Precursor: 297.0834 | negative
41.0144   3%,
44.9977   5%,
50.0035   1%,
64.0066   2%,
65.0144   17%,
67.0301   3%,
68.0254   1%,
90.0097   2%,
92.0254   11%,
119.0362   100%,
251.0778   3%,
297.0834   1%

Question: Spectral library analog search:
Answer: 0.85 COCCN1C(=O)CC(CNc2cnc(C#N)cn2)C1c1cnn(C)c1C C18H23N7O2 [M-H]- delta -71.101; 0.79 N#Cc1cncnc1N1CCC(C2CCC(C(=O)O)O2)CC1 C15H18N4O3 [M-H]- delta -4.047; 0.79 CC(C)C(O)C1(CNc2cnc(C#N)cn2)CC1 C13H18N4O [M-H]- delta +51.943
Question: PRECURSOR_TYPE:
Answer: [M+HCOO]-
Question: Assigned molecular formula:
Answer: C10H12N4O4
Question: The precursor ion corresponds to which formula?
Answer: C11H13N4O6-
Question: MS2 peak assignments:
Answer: 119.0362 C5H3N4-
Question: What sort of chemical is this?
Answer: Purine nucleosides
Question: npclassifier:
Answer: Carbohydrates / Nucleosides / Purine nucleos(t)ides
Question: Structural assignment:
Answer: OCC1OC(n2cnc3cncnc32)C(O)C1O
Question: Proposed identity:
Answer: Nebularine
Question: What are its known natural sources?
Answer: Phellinus igniarius, Streptomyces yokosukanensis, Streptomyces sparsogenes
Question: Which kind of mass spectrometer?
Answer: Orbitrap ID-X, MSn scans merged into one pseudo-MS2
Question: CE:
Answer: merged NCE 15/20/40/60
